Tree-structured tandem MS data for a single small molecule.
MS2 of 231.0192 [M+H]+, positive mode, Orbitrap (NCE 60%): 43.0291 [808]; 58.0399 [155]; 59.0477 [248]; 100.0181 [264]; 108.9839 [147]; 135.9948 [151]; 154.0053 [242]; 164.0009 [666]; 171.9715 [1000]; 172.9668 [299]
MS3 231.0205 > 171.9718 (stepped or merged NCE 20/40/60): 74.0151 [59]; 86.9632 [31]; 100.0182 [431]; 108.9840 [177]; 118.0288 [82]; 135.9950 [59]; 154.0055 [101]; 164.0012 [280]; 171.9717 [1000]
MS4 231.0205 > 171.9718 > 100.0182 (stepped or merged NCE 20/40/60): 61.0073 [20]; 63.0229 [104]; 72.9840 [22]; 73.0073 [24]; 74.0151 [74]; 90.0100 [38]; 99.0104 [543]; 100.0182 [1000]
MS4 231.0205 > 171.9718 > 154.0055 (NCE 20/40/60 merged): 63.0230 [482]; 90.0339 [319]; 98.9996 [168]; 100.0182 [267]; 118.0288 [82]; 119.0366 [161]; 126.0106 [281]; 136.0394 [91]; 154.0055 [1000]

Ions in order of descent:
C8H9Cl2N4+ -(CH5N3)-> C7H4Cl2N+ -(Cl2H2)-> C7H2N+
1. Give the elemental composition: C8H8Cl2N4
2. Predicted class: Benzenoids > Benzene and substituted derivatives > Halobenzenes
3. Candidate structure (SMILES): NC(N)=NN=Cc1c(Cl)cccc1Cl
4. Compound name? guanabenz
